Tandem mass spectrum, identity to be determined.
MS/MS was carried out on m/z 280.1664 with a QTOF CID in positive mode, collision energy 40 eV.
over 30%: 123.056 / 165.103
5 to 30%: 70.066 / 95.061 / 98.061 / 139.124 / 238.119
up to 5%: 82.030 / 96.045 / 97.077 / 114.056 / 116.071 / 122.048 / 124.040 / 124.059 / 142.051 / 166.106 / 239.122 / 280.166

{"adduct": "[M+H]+", "neutral_mass": "279.1583", "precursor_ion": "C14H22N3O3+", "fragments": "238.119 C11H16N3O3+, 165.103 C9H13N2O+, 123.056 C6H7N2O+", "neutral_losses": "C3H6 (propene) to 238.119", "diagnostic_ions": "70.066 = pyrrolinium (proline/pyrrolidine immonium)", "formula": "C14H21N3O3", "rdbe": "6", "groups": "carboxylic acid; amide; pyrrolidine; pyrazole", "smiles": "CCCn1nc(C)c(C(=O)N2CCC(C(=O)O)C2)c1C"}
